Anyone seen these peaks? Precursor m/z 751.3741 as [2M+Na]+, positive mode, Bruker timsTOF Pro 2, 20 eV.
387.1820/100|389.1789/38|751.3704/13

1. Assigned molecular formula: C20H29ClN2O2
